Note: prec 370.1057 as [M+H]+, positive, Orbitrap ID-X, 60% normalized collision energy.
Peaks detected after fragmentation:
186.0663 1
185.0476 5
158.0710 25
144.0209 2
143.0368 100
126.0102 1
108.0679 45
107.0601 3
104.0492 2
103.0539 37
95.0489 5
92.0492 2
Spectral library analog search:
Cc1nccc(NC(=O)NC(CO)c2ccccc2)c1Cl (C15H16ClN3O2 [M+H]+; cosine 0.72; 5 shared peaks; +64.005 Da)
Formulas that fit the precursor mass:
C16H17F6NS (-0.5 ppm), C18H16ClN5O2 (-2.2 ppm), C14H22F2NO4PS (+2.4 ppm), C11H12F5N7O2 (+3.1 ppm), C9H23ClF2N5O2PS (+4.8 ppm); 63 CHNOPSFCl formulas within 5 ppm
Neutral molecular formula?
C18H16ClN5O2
Best-matching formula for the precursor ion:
C18H17ClN5O2+
What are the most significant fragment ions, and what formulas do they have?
185.0476 C8H10ClN2O+, 158.0710 C9H8N3+, 143.0368 C6H8ClN2+
Substructures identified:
amide; benzene ring; aryl chloride
In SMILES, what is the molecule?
CC(=O)Nc1cc(NC(=O)Cc2cnn(-c3ccccc3)n2)ccc1Cl
